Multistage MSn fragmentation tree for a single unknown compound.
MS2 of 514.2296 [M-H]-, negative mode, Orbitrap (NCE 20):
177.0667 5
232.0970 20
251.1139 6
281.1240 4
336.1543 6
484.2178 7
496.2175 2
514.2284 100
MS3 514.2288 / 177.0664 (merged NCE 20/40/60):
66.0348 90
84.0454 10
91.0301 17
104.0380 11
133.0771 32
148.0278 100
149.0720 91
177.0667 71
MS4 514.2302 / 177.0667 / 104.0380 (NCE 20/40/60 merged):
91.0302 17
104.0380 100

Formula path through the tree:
C25H32N5O7-, minus C16H23N3O5 gives C9H9N2O2-, minus C3H5O2 gives C6H4N2-
FORMULA: C25H33N5O7
CLASS: Hybrid peptides
NAME: Asterinin D
SMILES: C(=O)(NC(CC(=O)NC(CC)C(=O)O)c1ccccc1)C(CO)NC(=O)C(CC)NC(=O)c1ccc[nH]1
MAIN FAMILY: Asteraceae
